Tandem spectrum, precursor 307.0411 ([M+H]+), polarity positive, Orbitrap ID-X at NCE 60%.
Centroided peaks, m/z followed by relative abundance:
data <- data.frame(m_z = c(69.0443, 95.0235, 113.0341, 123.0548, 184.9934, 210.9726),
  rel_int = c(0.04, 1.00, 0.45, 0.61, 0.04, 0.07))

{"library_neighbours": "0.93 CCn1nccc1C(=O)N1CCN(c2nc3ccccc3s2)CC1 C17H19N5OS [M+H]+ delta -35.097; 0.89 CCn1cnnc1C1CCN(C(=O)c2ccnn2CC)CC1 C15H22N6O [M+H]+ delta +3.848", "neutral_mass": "306.0342", "formula": "C13H11ClN4OS", "fragments": "210.9726 C8H4ClN2OS+; 123.0548 C6H7N2O+; 95.0235 C4H3N2O+", "smiles": "c1(NC(=O)c2ccnn2CC)nc2c(Cl)cccc2s1"}
